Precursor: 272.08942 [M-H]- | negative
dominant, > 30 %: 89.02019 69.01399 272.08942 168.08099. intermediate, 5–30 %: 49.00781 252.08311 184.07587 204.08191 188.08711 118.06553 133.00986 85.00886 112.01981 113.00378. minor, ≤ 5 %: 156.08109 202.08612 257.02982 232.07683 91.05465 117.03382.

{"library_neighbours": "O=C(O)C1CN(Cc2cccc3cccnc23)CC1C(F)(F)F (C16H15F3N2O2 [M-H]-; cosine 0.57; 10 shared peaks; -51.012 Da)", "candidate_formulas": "C10H21ClFNO2S (+0.5 ppm), C6H11F4N7O (+2.1 ppm), C10H15N3O6 (+2.2 ppm), C11H11N7O2 (-2.7 ppm), C13H14F3NO2 (-3.5 ppm); 15 CHNOPSFCl formulas within 5 ppm", "formula": "C13H14F3NO2", "fragments": "252.08311 C13H12F2NO2-, 204.08191 C12H11FNO-, 184.07587 C12H10NO-, 168.08099 C12H10N-, 89.02019 C4H3F2-", "smiles": "O=C(O)C1CN(Cc2ccccc2)CC1C(F)(F)F", "instrument": "Orbitrap ID-X", "collision_energy": "NCE 30%"}
